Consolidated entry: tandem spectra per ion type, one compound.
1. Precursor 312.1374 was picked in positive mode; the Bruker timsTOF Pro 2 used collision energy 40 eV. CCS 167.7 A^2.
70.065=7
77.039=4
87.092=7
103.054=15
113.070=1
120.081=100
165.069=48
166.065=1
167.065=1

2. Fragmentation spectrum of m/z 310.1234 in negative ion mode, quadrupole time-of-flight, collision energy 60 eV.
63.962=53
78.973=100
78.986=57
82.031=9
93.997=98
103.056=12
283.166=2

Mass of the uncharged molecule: 311.1301 from 312.1374 as [M+H]+, 311.1307 from 310.1234 as [M-H]-.
Q: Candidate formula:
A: C14H21N3O3S
Q: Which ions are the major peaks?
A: from the [M-H]- precursor, 103.056 C8H7-, 93.997 CH4NO2S-, 78.986 CH3O2S-, 78.973 HNO2S-, 63.962 O2S-
Q: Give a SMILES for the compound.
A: CS(=O)(=O)NC1CCN(C(=O)C(N)Cc2ccccc2)C1
